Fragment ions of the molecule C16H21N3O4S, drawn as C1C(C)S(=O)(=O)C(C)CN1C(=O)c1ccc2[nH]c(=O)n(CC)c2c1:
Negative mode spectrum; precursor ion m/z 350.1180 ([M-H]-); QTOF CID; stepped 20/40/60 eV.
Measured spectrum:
132.0328 10 / 133.0409 9 / 160.0643 17 / 161.0721 10 / 181.1092 3 / 187.0878 3 / 215.0698 3 / 216.0783 7 / 244.1095 24 / 258.1255 5 / 322.0872 4 / 350.1190 100
Ion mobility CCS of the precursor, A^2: 185.7
